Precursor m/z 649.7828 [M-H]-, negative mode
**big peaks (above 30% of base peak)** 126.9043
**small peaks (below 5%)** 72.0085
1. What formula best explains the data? C15H12I3NO4
2. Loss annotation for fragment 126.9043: C15H11I2NO4
3. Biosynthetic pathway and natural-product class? Amino acids and Peptides > Small peptides > Aminoacids
4. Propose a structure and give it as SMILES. Ic1cc(CC(N)C(=O)O)cc(I)c1Oc1ccc(O)c(I)c1
5. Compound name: liothyronine
6. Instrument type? Orbitrap ID-X
7. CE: 60% (normalized)
